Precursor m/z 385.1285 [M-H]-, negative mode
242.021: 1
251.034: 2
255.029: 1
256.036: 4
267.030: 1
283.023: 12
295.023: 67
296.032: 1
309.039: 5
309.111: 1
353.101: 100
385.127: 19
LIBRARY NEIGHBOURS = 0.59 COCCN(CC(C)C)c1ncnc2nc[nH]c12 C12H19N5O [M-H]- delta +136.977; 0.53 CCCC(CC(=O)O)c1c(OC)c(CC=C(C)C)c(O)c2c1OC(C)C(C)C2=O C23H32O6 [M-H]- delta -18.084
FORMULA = C21H22O7
FRAGMENTS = 353.101 C20H17O6-, 295.023 C16H7O6-, 283.023 C15H7O6-
GROUPS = ketone, phenol, methoxy, benzene ring
NAME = 1,3,6,8-Tetrahydroxy-2-[(1S)-1-methoxyhexyl]anthracene-9,10-dione
SMILES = CCCCCC(OC)c1c(O)cc2c(c1O)C(=O)c1c(O)cc(O)cc1C2=O
INSTRUMENT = Orbitrap ID-X
COLLISION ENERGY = NCE 20/30/60 merged
